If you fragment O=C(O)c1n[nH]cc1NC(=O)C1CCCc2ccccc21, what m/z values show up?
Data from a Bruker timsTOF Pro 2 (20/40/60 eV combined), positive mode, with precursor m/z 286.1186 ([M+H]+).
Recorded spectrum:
# >30%
131.086 [C10H11+],91.055 [C7H7+]
# 5-30%
110.035 [C4H4N3O+],128.046 [C4H6N3O2+],116.062 [C9H8+]
# <5%
129.070 [C10H9+],115.055 [C9H7+]
Ion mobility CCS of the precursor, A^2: 246.3
